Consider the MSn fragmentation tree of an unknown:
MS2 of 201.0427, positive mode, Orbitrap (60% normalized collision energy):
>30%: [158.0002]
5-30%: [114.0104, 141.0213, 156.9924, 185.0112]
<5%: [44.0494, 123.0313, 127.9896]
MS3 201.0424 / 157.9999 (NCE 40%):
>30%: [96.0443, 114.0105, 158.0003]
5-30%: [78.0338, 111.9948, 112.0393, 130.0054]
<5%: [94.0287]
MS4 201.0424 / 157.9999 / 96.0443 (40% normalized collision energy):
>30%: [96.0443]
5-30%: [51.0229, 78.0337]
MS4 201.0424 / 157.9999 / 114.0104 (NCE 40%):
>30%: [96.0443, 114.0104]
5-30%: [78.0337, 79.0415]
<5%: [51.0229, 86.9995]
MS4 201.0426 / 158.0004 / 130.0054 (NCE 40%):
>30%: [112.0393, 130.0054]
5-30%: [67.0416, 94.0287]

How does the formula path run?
C8H10ClN2O2+, minus C2H5N gives C6H5ClNO2+, minus CO2 gives C5H5ClN+
C8H10ClN2O2+, minus C2H5N gives C6H5ClNO2+, minus CO gives C5H5ClNO+
How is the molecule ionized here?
[M+H]+
Formula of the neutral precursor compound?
C8H9ClN2O2
Best-matching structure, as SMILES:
CN(C)c1ncc(C(=O)O)cc1Cl
Compound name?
5-chloro-6-(dimethylamino)pyridine-3-carboxylic acid
